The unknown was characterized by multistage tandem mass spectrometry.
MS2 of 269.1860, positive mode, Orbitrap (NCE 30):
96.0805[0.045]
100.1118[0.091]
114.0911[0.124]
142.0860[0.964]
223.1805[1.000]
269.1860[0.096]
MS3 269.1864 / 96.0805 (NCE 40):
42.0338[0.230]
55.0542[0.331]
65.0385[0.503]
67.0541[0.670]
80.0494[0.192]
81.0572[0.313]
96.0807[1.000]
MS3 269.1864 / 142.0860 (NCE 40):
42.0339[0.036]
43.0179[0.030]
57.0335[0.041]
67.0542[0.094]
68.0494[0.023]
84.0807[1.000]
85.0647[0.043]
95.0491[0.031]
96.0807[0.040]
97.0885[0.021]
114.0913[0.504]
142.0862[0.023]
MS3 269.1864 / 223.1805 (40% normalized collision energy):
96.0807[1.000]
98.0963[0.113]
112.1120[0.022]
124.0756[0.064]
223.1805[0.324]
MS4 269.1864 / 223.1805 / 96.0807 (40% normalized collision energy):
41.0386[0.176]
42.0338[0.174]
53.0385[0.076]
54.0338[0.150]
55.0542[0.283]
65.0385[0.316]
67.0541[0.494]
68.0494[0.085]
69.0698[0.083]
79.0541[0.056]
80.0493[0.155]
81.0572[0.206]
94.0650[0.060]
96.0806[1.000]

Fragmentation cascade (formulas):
C14H25N2O3+, minus C8H15NO3 gives C6H10N+
C14H25N2O3+, minus C7H13NO gives C7H12NO2+
C14H25N2O3+, minus CH2O2 gives C13H23N2O+, minus C7H13NO gives C6H10N+
Which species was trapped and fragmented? [M+H]+. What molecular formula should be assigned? C14H24N2O3. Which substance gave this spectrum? 2-methyl-1-[2-(4-methylpiperidin-1-yl)-2-oxoethyl]pyrrolidine-2-carboxylic acid. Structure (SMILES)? CC1CCN(C(=O)CN2CCCC2(C)C(=O)O)CC1.
